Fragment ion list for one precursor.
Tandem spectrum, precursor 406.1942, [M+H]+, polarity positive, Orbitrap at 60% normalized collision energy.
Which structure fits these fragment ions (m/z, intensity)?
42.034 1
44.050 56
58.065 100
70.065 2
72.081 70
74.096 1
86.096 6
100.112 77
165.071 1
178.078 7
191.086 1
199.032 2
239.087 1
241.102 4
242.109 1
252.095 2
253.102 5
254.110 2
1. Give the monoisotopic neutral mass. 405.1859
2. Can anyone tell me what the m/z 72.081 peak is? C4H10N+
3. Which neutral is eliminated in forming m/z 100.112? C20H15ClO
4. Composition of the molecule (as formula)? C26H28ClNO
5. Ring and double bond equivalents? 13
6. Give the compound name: Enclomiphene
7. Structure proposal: CCN(CC)CCOc1ccc(C(=C(Cl)c2ccccc2)c2ccccc2)cc1
